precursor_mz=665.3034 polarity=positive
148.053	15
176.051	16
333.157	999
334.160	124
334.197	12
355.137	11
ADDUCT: [2M+H]+
FORMULA: C16H20N4O4
SMILES: O=c1n(CC(=O)N2CCCCC2CCC(=O)O)nc2ccccn12
NAME: 3-[1-(2-{3-oxo-2H,3H-[1,2,4]triazolo[4,3-a]pyridin-2-yl}acetyl)piperidin-2-yl]propanoic acid
INSTRUMENT: Bruker timsTOF Pro 2
COLLISION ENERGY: 20 eV
CCS: 237.0
